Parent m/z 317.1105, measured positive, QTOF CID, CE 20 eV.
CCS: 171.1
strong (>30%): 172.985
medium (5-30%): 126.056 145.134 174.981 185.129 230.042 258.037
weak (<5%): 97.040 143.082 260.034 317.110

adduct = [M+H]+
formula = C12H20N4O2S2
smiles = C(C)N(CC(=O)NC(C)C)C(=O)CSc1nnc(C)s1
